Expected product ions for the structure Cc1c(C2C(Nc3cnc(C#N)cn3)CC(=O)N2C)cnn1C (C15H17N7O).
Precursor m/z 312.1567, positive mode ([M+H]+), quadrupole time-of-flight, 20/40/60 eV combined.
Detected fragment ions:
strong (>30%): 157.052 [C8H5N4+] 216.089 [C10H10N5O+] 253.120 [C13H13N6+] 281.116 [C14H13N6O+]
medium (5-30%): 96.045 [C5H6NO+] 97.076 [C5H9N2+] 109.077 [C6H9N2+] 123.093 [C7H11N2+] 130.041 [C7H4N3+] 133.077 [C8H9N2+] 135.092 [C8H11N2+] 174.078 [C8H8N5+] 185.047 [C9H5N4O+] 188.094 [C9H10N5+] 192.114 [C10H14N3O+] 222.078 [C12H8N5+] 239.105 [C12H11N6+] 255.137 [C13H15N6+] 312.158 [C15H18N7O+]
weak (<5%): 164.119 [C9H14N3+]
CCS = 183.9
